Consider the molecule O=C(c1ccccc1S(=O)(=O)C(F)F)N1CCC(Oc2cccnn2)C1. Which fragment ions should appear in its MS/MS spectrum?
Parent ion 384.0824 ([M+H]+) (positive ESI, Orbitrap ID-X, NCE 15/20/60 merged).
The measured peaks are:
  168.9953   100.0
  218.9924   73.1
  288.0506   56.9
  384.0825   20.2
  170.9910   10.7
  104.0253   9.4
  97.0393   7.3
  70.0649   2.9
